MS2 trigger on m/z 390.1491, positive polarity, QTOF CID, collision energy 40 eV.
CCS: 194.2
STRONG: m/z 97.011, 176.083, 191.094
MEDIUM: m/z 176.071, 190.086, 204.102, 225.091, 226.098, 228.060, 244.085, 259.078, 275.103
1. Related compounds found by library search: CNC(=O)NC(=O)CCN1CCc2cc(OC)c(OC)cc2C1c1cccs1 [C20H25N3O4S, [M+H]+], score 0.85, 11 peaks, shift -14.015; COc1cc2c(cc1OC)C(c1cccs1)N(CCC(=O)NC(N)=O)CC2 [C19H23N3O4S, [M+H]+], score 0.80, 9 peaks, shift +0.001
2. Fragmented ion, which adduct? [M+H]+
3. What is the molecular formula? C19H23N3O4S
4. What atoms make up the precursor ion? C19H24N3O4S+
5. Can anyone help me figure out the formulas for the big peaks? 204.102 C12H14NO2+; 191.094 C11H13NO2+; 97.011 C5H5S+
6. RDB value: 10
7. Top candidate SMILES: CNC(=O)NC(=O)CN1CCc2cc(OC)c(OC)cc2C1c1cccs1
